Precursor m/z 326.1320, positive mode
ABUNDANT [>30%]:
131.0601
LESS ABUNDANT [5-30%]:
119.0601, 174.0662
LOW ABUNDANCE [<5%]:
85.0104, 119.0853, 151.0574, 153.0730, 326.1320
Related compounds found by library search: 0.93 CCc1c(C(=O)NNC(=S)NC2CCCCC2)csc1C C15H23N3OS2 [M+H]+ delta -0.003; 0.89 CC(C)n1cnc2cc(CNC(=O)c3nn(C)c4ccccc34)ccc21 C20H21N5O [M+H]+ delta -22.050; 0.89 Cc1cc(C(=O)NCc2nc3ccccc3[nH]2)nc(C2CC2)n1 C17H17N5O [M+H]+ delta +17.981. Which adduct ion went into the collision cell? [M+H]+. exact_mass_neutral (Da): 325.1249. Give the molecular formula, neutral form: C18H19N3OS. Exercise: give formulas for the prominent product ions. 174.0662 C9H8N3O+; 151.0574 C9H11S+; 131.0601 C8H7N2+; 119.0601 C7H7N2+. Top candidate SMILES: O=C(NCc1cnn2ccccc12)C1(c2cccs2)CCCC1. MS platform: Orbitrap ID-X. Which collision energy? NCE 30.
